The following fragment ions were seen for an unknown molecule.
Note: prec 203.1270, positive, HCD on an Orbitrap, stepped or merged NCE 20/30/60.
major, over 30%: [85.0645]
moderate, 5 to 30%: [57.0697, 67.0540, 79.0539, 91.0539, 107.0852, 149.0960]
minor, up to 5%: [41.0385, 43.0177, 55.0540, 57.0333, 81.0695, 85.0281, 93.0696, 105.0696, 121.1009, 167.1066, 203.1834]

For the [M+H]+ case the neutral comes to 203.1270 - 1.0073 = 202.1197 Da.
For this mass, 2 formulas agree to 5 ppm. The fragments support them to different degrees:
C11H19FS +2.8 ppm, 34%
C10H18O4 -3.9 ppm, 71%
A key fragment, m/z 85.0645, matches C5H9O+ derived from C10H18O4 and has no counterpart in C11H19FS.
Result: C10H18O4 explains the most MS/MS signal at -3.9 ppm, RDBE 2.
How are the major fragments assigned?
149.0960 C10H13O+, loss of H6O3
107.0852 C8H11+, loss of C2H8O4
85.0645 C5H9O+, loss of C5H10O3
79.0539 C6H7+, loss of C4H12O4
67.0540 C5H7+, loss of C5H12O4
Final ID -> CC(O)CCC(O)CC1CCC(=O)O1 | C10H18O4
